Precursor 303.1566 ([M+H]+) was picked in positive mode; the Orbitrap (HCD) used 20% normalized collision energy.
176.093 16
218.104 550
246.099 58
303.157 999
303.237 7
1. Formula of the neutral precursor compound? C14H18N6O2
2. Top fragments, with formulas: 246.099 C11H12N5O2+, 218.104 C10H12N5O+
3. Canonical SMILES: Cc1nnc2c(N3CCOC(C(=O)NC4CC4)C3)nccn12
